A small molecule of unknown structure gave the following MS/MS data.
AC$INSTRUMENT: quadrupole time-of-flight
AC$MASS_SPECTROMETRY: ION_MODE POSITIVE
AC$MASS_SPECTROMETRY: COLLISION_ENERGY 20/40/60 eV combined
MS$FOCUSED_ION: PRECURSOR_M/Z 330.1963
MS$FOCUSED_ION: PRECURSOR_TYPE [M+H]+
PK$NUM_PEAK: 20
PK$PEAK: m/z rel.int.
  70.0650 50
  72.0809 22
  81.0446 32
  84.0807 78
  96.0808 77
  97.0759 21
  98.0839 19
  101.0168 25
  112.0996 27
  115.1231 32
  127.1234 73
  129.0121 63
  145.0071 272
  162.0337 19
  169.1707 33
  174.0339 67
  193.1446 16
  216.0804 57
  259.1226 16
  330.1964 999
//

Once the [M+H]+ adduct is accounted for, M = 330.1963 - 1.0073 = 329.1890 Da.
Entry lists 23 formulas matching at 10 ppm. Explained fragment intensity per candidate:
C14H24F5N3 0.0 ppm, 86%
C22H23N3 -0.5 ppm, 62%
C12H21F2N9 +0.7 ppm, 64%
C14H27N5O2S +1.5 ppm, 93%
C12H29FN3O4P +3.2 ppm, 85%
The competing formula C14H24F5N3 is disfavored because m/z 101.0168, explained by C14H27N5O2S as C3H5N2S+, is not a subformula ion of it.
Top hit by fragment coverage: C14H27N5O2S [+1.5 ppm, RDBE 4]
Annotated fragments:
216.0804 C8H14N3O2S+, loss of C6H14N2
169.1707 C10H21N2+, loss of C4H7N3O2S
145.0071 C4H5N2O2S+, loss of C10H23N3
129.0121 C4H5N2OS+, loss of C10H23N3O
127.1234 C7H15N2+, loss of C7H13N3O2S
115.1231 C6H15N2+, loss of C8H13N3O2S
96.0808 C6H10N+, loss of C8H18N4O2S
84.0807 C5H10N+, loss of C9H18N4O2S
70.0650 C4H8N+, loss of C10H20N4O2S
Substructures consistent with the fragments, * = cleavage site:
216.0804 *CC(C)CNS(=O)(=O)c1cn(C)cn1
169.1707 *CC(C)CN1CCN(CC)CC1
145.0071 *S(=O)(=O)c1cn(C)cn1
127.1234 *CN1CCN(CC)CC1
Spectrum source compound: CCN1CCN(CC(C)CNS(=O)(=O)c2cn(C)cn2)CC1, C14H27N5O2S.
